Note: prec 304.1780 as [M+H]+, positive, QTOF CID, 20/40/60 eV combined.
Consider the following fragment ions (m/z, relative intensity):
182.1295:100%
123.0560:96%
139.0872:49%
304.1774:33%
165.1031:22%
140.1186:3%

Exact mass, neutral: 303.1695. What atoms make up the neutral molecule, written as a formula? C15H21N5O2. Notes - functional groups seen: amide, piperidine, pyrazole. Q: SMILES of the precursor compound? Cc1nnc(C2CCCN(C(=O)c3n[nH]c(C)c3C)C2C)o1.
